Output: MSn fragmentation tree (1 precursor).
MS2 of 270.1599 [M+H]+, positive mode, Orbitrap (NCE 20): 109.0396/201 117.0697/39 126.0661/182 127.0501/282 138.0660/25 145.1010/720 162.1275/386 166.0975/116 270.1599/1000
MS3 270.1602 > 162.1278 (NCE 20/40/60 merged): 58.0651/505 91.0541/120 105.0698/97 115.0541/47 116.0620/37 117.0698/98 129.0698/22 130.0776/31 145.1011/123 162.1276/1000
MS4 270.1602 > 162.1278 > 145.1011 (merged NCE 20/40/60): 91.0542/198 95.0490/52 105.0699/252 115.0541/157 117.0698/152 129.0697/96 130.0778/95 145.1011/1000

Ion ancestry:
C16H20N3O+ -(C5H4N2O)-> C11H16N+ -(H3N)-> C11H13+
1. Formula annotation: C16H19N3O
2. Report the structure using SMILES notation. c1(C)cc(C(=O)N2Cc3ccccc3CC2CC)n[nH]1
